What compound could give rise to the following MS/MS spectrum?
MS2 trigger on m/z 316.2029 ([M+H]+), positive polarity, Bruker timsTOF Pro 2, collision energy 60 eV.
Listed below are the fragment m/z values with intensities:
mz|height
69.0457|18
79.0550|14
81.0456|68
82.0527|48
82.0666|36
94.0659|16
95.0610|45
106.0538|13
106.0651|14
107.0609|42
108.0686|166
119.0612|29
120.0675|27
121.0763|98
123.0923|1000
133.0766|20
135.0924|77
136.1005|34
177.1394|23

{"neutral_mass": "315.1947", "precursor_ion": "C18H26N3O2+", "fragments": "135.0924 C8H11N2+; 123.0923 C7H11N2+; 121.0763 C7H9N2+; 108.0686 C6H8N2+; 81.0456 C4H5N2+", "formula": "C18H25N3O2", "rdbe": "8", "groups": "amide; imidazole; alkyne", "smiles": "C#CCOCCC(=O)N1CC(C)(C)C1c1nccn1CC1CC1", "name": "1-{2-[1-(cyclopropylmethyl)-1H-imidazol-2-yl]-3,3-dimethylazetidin-1-yl}-3-(prop-2-yn-1-yloxy)propan-1-one"}
